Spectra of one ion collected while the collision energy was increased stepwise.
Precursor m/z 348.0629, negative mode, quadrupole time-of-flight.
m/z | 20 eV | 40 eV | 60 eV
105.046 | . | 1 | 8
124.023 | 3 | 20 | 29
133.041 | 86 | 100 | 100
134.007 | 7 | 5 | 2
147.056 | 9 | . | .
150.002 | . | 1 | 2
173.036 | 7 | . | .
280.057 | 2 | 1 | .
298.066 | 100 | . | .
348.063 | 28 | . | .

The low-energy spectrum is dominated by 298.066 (C15H12N3O2S-), the high-energy spectrum by 133.041 (C7H5N2O-).
{"adduct": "[M-H]-", "fragments": "298.066 C15H12N3O2S-, 133.041 C7H5N2O-", "formula": "C16H13F2N3O2S", "smiles": "Cc1ccn(CC(=O)Nc2ccccc2SC(F)F)c(=O)c1C#N", "name": "2-(3-cyano-4-methyl-2-oxo-1,2-dihydropyridin-1-yl)-N-{2-[(difluoromethyl)sulfanyl]phenyl}acetamide"}
